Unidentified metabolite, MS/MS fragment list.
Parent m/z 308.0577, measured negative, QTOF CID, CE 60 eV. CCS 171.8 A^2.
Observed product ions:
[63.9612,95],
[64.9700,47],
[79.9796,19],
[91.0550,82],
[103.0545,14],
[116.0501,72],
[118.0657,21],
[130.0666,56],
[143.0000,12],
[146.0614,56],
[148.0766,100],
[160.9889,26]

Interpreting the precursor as [M-H]- gives M = 308.0577 + 1.0073, i.e. 309.0650 Da.
Mass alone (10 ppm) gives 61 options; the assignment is C12H14F3NO3S, error +1.1 ppm, RDBE 5.
Main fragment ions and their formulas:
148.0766 C9H10NO-, loss of C3H3F3O2S
146.0614 C9H8NO-, loss of C3H5F3O2S
116.0501 C8H6N-, loss of C4H7F3O3S
91.0550 C7H7-, loss of C5H6F3NO3S
63.9612 O2S-, loss of C12H13F3NO
Product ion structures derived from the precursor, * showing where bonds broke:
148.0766 *NC1c2ccccc2CC1O
146.0614 *NC1c2ccccc2CC1O
91.0550 *Cc1ccccc1*
Pretty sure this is O=S(=O)(CCC(F)(F)F)NC1c2ccccc2CC1O - formula checks out as C12H14F3NO3S.
